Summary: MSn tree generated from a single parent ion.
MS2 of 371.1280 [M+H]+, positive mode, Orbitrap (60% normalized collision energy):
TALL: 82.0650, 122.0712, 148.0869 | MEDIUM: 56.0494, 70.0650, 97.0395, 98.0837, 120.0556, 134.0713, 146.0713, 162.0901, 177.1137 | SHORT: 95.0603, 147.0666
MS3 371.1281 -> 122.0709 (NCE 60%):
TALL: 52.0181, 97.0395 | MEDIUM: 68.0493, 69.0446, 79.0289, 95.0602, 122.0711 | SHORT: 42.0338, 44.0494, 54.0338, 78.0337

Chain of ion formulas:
C17H19N6O2S+ -(C11H11N3O2S)-> C6H8N3+
Based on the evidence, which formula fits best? C17H18N6O2S. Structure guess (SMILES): o1cccc1-c1csc(NC(=O)CN2CCN(c3cnccn3)CC2)n1.
